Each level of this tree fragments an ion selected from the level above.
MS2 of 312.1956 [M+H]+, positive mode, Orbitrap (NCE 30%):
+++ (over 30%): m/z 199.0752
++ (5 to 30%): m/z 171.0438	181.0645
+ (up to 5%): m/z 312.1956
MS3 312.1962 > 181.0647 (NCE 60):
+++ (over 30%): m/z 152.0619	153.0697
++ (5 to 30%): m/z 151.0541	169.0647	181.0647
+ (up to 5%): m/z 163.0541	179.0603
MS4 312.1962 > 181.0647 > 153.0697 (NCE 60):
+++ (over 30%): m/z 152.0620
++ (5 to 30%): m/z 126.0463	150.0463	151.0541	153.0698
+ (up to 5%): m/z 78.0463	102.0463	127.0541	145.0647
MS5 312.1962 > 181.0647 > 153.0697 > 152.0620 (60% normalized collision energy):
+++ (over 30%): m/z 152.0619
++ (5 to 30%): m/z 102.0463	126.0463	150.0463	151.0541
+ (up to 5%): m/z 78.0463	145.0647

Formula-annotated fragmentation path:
C20H26NO2+ -(C7H17NO)-> C13H9O+ -(CO)-> C12H9+ -(H)-> C12H8+
{"formula": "C20H25NO2", "smiles": "CCOc1ccc2ccccc2c1C(=O)NC1CCCCCC1"}
